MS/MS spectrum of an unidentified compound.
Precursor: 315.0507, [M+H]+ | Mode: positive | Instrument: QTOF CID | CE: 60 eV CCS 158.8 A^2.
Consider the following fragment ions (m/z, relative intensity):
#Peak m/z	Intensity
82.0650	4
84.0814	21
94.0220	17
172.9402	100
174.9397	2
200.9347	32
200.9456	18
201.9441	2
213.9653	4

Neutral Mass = 314.0430
Precursor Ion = C13H17BrFN2O+
Fragments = 200.9347 C7H3BrFO+, 172.9402 C6H3BrF+, 84.0814 C5H10N+
Diagnostic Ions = 84.0814 = tetrahydropyridinium (piperidine type)
Formula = C13H16BrFN2O
Rdbe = 6
Groups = amide, secondary amine, benzene ring, piperidine, aryl fluoride, aryl bromide
Name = 2-bromo-5-fluoro-N-methyl-N-(piperidin-4-yl)benzamide
Smiles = CN(C(=O)c1cc(F)ccc1Br)C1CCNCC1
